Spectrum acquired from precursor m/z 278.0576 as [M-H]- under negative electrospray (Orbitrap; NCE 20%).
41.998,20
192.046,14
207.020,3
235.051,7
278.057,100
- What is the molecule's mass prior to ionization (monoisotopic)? 279.0655
- Formulas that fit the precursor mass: C8H14F4NO3P (+0.5 ppm), C12H10FN3O4 (-2.4 ppm), C13H11F2N3S (+2.5 ppm), C12H13ClF3NO (+3.9 ppm); 17 CHNOPSFCl formulas within 5 ppm
- Which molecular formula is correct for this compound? C12H10FN3O4
- Parent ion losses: CHNO (isocyanic acid) to 235.051
- Key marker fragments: 41.998 = cyanate
- Compound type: Organoheterocyclic compounds > Azolidines > Imidazolidines
- What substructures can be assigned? amide, imide, urea, benzene ring, aryl fluoride
- SMILES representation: NC(=O)C1CC2(NC(=O)NC2=O)c2cc(F)ccc2O1
- Molecule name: Fidarestat
